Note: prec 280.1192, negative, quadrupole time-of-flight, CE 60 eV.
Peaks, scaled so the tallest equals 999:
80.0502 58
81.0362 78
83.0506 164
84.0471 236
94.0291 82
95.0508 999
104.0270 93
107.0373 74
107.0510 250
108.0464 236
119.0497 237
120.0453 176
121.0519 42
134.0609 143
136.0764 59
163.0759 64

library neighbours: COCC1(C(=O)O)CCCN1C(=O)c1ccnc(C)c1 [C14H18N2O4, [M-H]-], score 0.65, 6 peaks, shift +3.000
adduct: [M-H]-
neutral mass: 281.1263
formula: C14H19NO5
smiles: CCc1ccc(C(COC)NC(=O)C2CC2C(=O)O)o1
